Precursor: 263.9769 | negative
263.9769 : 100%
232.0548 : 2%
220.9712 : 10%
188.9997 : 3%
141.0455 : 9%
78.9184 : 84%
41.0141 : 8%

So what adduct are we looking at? [M-H]-
Neutral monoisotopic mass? 264.9851
Molecular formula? C10H8BrN3O
Annotate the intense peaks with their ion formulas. 220.9712 C9H6BrN2-, 141.0455 C9H5N2-, 78.9184 Br-
Which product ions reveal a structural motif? 78.9184 = bromide
Class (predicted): Organoheterocyclic compounds > Diazines > Pyrimidines and pyrimidine derivatives
Structure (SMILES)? Nc1nc(=O)c(Br)c(-c2ccccc2)[nH]1
Instrument: Orbitrap ID-X
Which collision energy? merged NCE 20/45/60
